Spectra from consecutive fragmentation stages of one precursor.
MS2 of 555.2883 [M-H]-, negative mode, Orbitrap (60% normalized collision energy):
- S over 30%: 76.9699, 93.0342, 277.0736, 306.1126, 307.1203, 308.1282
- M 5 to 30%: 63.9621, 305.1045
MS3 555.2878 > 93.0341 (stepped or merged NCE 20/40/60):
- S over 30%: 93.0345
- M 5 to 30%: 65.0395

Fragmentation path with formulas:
C31H43N2O5S- -(C25H38N2O4S)-> C6H5O-
Formula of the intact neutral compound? C31H44N2O5S
Which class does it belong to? Organooxygen compounds / Carbonyl compounds
Structure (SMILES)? CCCCc1oc2ccc(NS(C)(=O)=O)cc2c1C(=O)c1ccc(OCCCN(CCCC)CCCC)cc1
Any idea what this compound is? Dronedarone
